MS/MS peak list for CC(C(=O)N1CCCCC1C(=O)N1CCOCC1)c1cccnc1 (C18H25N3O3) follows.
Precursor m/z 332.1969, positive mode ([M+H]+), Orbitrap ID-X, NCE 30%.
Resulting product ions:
84.080 100
106.065 4
114.091 5
134.060 7
150.055 4
217.134 60
245.129 15
